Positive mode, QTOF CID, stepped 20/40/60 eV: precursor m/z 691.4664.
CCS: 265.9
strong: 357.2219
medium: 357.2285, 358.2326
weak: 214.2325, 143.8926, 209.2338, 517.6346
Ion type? [2M+Na]+
Molecular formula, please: C18H30N4O2
What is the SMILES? CC1CC1C(=O)N1CCN(C(=O)NCC2CCN(C3CC3)C2)CC1
